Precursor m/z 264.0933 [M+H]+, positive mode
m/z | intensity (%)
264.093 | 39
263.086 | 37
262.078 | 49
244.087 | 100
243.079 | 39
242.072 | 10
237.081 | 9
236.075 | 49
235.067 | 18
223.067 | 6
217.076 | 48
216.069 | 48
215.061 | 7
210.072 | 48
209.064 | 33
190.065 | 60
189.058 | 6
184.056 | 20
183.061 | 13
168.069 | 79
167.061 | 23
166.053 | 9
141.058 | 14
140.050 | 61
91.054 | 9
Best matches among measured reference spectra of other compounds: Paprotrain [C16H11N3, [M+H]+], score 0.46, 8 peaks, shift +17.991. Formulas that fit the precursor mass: C10H18ClN3OS (+0.4 ppm), C16H10FN3 (+0.6 ppm), C9H18N3O2PS (+1.1 ppm), C13H11F2N3O (-3.8 ppm); 8 CHNOPSFCl formulas within 5 ppm. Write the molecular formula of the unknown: C16H10FN3. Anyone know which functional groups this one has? benzene ring, pyridine, indole, aryl fluoride. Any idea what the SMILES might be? Fc1ccc(-c2ccc3c(c2)[nH]c2ccncc23)cn1. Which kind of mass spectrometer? Orbitrap ID-X. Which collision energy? 75% (normalized).
